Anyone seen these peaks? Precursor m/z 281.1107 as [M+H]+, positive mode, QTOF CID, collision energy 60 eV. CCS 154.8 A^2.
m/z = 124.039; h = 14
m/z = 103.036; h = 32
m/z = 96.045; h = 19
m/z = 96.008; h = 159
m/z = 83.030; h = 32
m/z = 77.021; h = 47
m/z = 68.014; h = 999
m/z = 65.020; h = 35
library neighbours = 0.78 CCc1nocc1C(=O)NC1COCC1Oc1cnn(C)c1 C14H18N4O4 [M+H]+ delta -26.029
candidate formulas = C11H15F3N2O3 (-0.2 ppm), C12H19F2O3P (-2.0 ppm), C9H20N4O2S2 (+2.3 ppm), C14H17FN2OS (-4.1 ppm), C9H14F6N2O (+8.5 ppm); 29 CHNOPSFCl formulas within 10 ppm
formula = C11H15F3N2O3
precursor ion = C11H16F3N2O3+
smiles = CCc1nocc1C(=O)NC(C)(C)C(O)C(F)(F)F
